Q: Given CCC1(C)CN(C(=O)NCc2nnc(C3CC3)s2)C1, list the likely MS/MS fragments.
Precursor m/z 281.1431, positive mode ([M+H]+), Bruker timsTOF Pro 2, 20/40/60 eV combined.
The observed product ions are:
m/z 182.0394; h 100 / m/z 139.0333; h 60 / m/z 100.1127; h 38 / m/z 85.0111; h 20 / m/z 281.1442; h 17 / m/z 99.0143; h 5 / m/z 126.0921; h 4 / m/z 112.0220; h 3
